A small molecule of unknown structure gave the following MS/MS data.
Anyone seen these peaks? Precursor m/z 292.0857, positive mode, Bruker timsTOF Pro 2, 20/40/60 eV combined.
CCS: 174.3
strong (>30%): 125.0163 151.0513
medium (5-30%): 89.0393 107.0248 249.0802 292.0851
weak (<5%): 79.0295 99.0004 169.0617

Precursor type [M+H]+; M(neutral) = 292.0857 - 1.0073 = 291.0784 Da.
Accurate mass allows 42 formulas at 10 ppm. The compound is C14H14ClN3O2 (+3.3 ppm, 9 rings plus double bonds).
Going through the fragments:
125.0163 C7H6Cl+, loss of C7H9N3O2; chlorobenzyl
107.0248 C5H3N2O+, loss of C9H12ClNO
89.0393 C7H5+, loss of C7H10ClN3O2
Observed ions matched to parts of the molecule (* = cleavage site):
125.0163 *Cc1ccc(Cl)cc1
89.0393 *Cc1ccc(*)cc1
Hence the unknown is O=C(NCc1ccc(Cl)cc1)c1cn2c(n1)COCC2, corresponding to C14H14ClN3O2.
